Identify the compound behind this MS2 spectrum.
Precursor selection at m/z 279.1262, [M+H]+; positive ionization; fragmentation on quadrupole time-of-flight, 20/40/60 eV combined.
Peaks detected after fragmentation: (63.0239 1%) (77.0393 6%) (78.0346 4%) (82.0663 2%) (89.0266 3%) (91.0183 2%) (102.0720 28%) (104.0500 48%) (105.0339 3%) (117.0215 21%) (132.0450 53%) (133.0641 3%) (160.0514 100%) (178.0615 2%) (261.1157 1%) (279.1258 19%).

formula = C13H15FN4O2
smiles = c12ccc(C(=O)N3CC(F)CC3CO)cc1nnn2C
